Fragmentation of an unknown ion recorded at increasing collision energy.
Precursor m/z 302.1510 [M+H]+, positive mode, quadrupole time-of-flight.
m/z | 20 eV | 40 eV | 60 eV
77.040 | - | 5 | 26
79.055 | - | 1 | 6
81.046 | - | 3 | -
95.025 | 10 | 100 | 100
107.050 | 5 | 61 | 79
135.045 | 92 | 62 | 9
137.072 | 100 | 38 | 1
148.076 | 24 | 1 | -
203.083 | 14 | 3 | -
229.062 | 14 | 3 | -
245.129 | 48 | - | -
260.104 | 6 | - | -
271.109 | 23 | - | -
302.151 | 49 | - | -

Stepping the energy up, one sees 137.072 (C7H9N2O+) lose its lead to 95.025 (C4H3N2O+).
- Write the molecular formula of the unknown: C16H19N3O3
- Structure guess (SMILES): CC(C)n1ccc(C(=O)N(C)Cc2ccc(C(=O)O)cc2)n1
